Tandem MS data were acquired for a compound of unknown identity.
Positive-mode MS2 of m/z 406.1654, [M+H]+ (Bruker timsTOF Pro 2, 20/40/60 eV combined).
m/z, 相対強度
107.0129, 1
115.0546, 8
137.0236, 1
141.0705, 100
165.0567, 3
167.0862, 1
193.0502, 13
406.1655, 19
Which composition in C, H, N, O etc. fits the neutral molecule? C24H23NO5. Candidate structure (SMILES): COc1cc(C(=O)N2CC(OCc3cccc4ccccc34)C2)cc2c1OCCO2.
